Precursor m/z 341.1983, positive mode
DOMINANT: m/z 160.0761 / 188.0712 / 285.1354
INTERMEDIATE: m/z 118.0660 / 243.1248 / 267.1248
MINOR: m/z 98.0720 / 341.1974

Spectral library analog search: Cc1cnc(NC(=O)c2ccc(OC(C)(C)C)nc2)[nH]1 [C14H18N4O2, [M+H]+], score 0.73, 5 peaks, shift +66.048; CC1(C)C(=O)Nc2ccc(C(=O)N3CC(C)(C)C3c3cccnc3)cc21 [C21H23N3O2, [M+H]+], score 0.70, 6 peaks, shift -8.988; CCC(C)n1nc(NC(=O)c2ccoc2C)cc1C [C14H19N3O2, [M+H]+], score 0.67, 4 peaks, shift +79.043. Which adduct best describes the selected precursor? [M+H]+. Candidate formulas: C13H30Cl2N6 (+0.4 ppm), C12H24N10S (+1.2 ppm), C10H26FN8O2P (+2.9 ppm), C19H24N4O2 (+3.2 ppm), C13H29ClN4O4 (+9.7 ppm); 35 CHNOPSFCl formulas within 10 ppm. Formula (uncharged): C19H24N4O2. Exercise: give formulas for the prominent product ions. 285.1354 C15H17N4O2+, 267.1248 C15H15N4O+, 243.1248 C13H15N4O+, 188.0712 C11H10NO2+, 160.0761 C10H10NO+, 118.0660 C8H8N+, 98.0720 C4H8N3+. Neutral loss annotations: C4H8 (butene) to 285.1354. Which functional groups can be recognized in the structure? amide; benzene ring; pyrazole. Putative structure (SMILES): CC(=O)N1c2ccccc2CC1C(=O)Nc1cc(C)nn1C(C)(C)C. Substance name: (2S)-1-acetyl-N-(1-tert-butyl-3-methyl-1H-pyrazol-5-yl)-2,3-dihydro-1H-indole-2-carboxamide. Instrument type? Bruker timsTOF Pro 2. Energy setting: 20 eV. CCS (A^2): 184.7.
